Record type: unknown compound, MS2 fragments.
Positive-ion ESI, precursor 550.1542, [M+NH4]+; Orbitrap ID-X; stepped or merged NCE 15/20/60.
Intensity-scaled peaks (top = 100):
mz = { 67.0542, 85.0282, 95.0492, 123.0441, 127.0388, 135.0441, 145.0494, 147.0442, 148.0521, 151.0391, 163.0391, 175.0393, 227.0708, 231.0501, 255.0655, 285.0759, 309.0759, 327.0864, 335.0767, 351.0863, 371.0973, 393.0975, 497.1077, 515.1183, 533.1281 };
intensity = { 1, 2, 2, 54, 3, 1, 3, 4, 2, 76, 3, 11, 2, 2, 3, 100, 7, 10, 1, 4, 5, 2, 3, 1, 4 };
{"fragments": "285.0759 C16H13O5+, 151.0391 C8H7O3+, 123.0441 C7H7O2+", "formula": "C25H24O13", "class": "Isoflavonoids / Furanoisoflavonoids", "groups": "carboxylic acid; ester; alcohol; glycoside; benzene ring", "smiles": "O=C(O)CC(=O)OCC1OC(Oc2ccc3c(c2)OCC2c4cc5c(cc4OC32)OCO5)C(O)C(O)C1O", "main_family": "Fabaceae"}
